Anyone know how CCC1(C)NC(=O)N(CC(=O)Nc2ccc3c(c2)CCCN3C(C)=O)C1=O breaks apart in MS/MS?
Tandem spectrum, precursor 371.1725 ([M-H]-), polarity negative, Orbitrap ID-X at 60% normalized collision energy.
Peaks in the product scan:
{"MZ": [41.998, 83.025, 98.061, 111.020, 125.035, 130.066, 138.056, 141.067, 155.083, 173.072, 189.103, 244.109, 246.125], "y": [1.00, 0.05, 0.05, 0.32, 0.08, 0.08, 0.09, 0.38, 0.12, 0.06, 0.80, 0.06, 0.39], "ion": ["CNO-", "C3H3N2O-", "C5H8NO-", "C4H3N2O2-", "C5H5N2O2-", "C9H8N-", "C7H8NO2-", "C6H9N2O2-", "C7H11N2O2-", "C10H9N2O-", "C11H13N2O-", "C13H14N3O2-", "C13H16N3O2-"]}
